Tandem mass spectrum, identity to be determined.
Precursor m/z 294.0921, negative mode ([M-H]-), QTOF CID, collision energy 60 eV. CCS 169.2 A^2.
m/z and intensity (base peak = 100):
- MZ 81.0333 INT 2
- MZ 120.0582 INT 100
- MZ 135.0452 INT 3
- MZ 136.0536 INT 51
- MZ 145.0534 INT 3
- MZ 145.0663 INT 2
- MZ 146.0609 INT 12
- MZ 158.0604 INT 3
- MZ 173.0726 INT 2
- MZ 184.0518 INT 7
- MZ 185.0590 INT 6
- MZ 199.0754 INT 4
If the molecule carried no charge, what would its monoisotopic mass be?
295.0991
Anyone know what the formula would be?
C13H17N3O3S
Library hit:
4-methoxy-3,5-dimethyl-N-(1-methyl-1H-pyrazol-5-yl)benzene-1-sulfonamide
Inferred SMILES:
Cn1nccc1NS(=O)(=O)c1cc(C)c(OC)c(C)c1
